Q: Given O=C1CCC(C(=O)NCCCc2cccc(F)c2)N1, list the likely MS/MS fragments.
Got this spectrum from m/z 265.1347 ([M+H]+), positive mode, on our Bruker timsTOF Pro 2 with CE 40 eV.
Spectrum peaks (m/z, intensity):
(84.0446 76)|(109.0450 100)|(137.0764 9)|(154.1020 7)
CCS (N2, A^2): 155.4
